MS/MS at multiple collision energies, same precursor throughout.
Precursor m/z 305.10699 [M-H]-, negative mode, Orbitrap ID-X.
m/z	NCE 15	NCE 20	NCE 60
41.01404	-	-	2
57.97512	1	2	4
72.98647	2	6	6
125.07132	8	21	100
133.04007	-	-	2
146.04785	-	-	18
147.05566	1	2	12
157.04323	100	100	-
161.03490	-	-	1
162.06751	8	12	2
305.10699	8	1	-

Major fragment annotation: 162.06751 C8H8N3O-; 157.04323 C6H9N2OS-; 147.05566 C8H7N2O-; 146.04785 C8H6N2O-
Which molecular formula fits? C14H18N4O2S
Top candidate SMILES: Cc1cc(C)n(NC(=S)NC(=O)CC(C)C)c(=O)c1C#N
